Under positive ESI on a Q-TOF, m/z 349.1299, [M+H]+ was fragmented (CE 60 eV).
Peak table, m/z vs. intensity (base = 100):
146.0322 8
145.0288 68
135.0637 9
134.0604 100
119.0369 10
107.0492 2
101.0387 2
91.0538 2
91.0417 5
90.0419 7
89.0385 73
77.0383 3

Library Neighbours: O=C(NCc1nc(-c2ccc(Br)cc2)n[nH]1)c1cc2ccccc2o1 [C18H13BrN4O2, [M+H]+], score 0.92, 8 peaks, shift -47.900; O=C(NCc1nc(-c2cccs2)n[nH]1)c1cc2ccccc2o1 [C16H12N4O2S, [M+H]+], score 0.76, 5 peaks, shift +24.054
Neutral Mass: 348.1222
Formula: C19H16N4O3
Smiles: COc1ccc(-c2nc(CNC(=O)c3cc4ccccc4o3)n[nH]2)cc1
